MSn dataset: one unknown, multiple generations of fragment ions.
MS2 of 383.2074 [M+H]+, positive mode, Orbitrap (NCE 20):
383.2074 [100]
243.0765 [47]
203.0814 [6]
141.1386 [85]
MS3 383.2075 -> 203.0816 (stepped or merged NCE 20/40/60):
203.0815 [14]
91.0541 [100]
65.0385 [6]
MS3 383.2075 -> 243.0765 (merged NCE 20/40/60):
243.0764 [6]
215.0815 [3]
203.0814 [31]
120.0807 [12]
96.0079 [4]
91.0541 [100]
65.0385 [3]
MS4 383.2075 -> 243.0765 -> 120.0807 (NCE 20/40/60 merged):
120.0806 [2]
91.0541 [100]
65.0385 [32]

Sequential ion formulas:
C21H27N4O3+ -(C10H16N2O)-> C11H11N2O2+
C21H27N4O3+ -(C8H16N2)-> C13H11N2O3+ -(C5HNO3)-> C8H10N+
Question: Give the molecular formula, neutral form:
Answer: C21H26N4O3
Question: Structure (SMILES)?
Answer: O=C(Cn1c(=O)ccn(Cc2ccccc2)c1=O)N1CCC(N2CCCC2)C1
